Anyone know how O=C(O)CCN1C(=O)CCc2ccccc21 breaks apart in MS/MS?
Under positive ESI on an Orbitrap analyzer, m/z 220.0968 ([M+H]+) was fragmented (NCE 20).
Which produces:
132.0805 0.08 (C9H10N+),
148.0754 0.03 (C9H10NO+),
160.0754 1.00 (C10H10NO+),
202.0860 0.46 (C12H12NO2+),
220.0967 0.03 (C12H14NO3+)
